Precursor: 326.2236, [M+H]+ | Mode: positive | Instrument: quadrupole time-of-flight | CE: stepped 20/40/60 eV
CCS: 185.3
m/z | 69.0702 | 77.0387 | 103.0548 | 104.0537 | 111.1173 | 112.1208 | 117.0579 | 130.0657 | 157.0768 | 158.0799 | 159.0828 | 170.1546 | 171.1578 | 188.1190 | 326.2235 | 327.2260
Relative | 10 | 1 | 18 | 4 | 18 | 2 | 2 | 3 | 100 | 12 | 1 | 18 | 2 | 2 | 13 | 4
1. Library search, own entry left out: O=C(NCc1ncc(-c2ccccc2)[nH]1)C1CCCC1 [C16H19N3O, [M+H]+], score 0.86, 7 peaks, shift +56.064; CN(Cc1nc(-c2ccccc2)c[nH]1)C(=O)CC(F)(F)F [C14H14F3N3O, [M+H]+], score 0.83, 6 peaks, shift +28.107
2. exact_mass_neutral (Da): 325.2154
3. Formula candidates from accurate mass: C20H27N3O (+2.8 ppm), C10H25F2N9O (+4.0 ppm), C12H31N5O3S (+4.8 ppm), C15H27F4N3 (+6.8 ppm); 15 CHNOPSFCl formulas within 10 ppm
4. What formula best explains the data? C20H27N3O
5. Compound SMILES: CN(Cc1nc(-c2ccccc2)c[nH]1)C(=O)C(C)(C)C1CCCC1
